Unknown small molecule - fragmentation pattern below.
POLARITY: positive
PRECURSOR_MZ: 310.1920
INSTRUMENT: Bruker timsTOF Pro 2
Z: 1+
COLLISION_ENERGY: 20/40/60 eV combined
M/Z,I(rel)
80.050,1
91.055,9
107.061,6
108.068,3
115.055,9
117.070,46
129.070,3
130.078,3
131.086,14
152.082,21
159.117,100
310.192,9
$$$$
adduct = [M+H]+
neutral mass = 309.1841
precursor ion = C19H24N3O+
formula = C19H23N3O
smiles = CC(NC(=O)C(C)c1cncnc1)c1ccc2c(c1)CCCC2
